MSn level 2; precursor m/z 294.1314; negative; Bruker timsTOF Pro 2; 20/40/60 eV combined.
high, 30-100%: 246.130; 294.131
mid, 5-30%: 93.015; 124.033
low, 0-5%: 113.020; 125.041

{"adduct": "[M-H]-", "neutral_mass": "295.1384", "formula": "C16H19F2NO2", "groups": "carboxylic acid, tertiary amine, benzene ring, pyrrolidine, aryl fluoride", "smiles": "O=C(O)C1CC2CCCCC2N1Cc1ccc(F)cc1F"}
